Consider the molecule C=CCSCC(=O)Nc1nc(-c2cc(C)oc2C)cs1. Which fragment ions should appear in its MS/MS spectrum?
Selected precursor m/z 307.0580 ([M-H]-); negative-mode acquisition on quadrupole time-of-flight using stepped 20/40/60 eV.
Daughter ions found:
# strong [30-100%]
193.044 [C9H9N2OS-]
# medium [5-30%]
151.033 [C7H7N2S-]
# weak [0-5%]
159.057
CCS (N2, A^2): 177.6
